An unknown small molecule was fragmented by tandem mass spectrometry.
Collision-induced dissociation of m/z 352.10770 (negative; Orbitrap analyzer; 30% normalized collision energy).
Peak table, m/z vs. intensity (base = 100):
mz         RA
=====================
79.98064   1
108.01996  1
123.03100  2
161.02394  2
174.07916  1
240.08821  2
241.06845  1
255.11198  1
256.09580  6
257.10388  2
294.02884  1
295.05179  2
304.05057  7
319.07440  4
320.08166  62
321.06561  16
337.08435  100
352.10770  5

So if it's [M-H]-, the molecule itself is 352.10770 + 1.0073 = 353.1150 Da.
42 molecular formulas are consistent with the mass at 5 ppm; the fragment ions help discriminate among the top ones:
C12H21F2N5OS2 -1.6 ppm, 97%
C14H19N5O4S -2.3 ppm, 98%
C12H13F2N9O2 -3.0 ppm, 93%
C14H16F5N3O2 -3.7 ppm, 92%
C9H22F2N3O7P -3.9 ppm, 95%
m/z 79.98064 is explained by C14H19N5O4S as H2NO2S-; no subformula of C12H21F2N5OS2 matches it.
Scoring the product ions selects C14H19N5O4S (mass error -2.3 ppm, RDBE 8).
My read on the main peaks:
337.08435 C13H15N5O4S-, loss of a methyl radical (CH3)
321.06561 C13H13N4O4S-, loss of CH5N
320.08166 C13H14N5O3S-, loss of methanol (CH4O)
304.05057 C12H10N5O3S-, loss of C2H8O
256.09580 C13H12N4O2-, loss of CH6NO2S
So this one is Gefapixant, C14H19N5O4S, with SMILES COc1cc(C(C)C)c(Oc2cnc(N)nc2N)cc1S(N)(=O)=O.
